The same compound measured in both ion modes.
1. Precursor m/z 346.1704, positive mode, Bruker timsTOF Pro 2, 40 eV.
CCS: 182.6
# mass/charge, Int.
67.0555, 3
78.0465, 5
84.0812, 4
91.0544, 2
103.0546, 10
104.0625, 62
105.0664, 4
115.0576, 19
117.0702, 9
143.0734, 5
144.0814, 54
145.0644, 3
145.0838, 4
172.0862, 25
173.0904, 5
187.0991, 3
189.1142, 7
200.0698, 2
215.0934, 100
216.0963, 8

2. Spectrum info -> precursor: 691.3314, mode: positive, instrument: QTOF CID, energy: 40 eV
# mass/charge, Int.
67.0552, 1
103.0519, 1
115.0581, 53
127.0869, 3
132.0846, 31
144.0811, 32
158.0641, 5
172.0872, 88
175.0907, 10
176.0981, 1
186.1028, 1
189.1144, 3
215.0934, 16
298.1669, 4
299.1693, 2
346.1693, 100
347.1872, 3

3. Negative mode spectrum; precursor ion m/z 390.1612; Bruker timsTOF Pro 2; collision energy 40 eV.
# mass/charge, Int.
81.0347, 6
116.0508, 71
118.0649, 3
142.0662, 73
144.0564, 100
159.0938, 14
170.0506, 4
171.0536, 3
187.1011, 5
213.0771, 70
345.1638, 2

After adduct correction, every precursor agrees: 345.1631 from 346.1704 as [M+H]+; 345.1621 from 691.3314 as [2M+H]+; 345.1630 from 390.1612 as [M+HCOO]-.
Formula	C17H23N5OS
Fragments	from the [M+H]+ precursor, 215.0934 C11H11N4O+; 172.0862 C10H10N3+; 115.0576 C6H11S+; 104.0625 C8H8+; 103.0546 C8H7+
Smiles	CSC1(CNC(=O)NC(C)c2ccc(-n3ccnn3)cc2)CCC1
